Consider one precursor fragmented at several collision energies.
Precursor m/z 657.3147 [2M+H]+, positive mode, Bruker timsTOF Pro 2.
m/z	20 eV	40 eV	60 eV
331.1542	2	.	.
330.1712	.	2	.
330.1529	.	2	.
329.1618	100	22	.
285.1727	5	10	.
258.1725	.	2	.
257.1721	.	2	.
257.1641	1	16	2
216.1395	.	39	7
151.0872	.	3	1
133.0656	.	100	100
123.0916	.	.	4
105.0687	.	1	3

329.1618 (C17H21N4O3+) rules the low-energy spectrum, and 133.0656 (C9H9O+) rules the high-energy one.
FORMULA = C17H20N4O3
SMILES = Cc1ccc(C(=O)N2CCCC(n3cc(C(=O)O)nn3)C2)cc1C
